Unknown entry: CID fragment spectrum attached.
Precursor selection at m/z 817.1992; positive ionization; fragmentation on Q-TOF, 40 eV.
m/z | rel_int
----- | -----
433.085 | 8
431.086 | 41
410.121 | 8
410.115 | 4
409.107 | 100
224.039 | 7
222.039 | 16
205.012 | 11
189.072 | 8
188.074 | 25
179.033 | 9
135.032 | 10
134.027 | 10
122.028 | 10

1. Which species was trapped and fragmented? [2M+H]+
2. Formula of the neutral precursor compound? C19H21FN2O3S2
3. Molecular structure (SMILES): O=C(NC(CN1CCCS1(=O)=O)C1CC1)c1ccc(-c2ccccc2F)s1
4. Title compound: N-[1-cyclopropyl-2-(1,1-dioxo-1lambda6,2-thiazolidin-2-yl)ethyl]-5-(2-fluorophenyl)thiophene-2-carboxamide
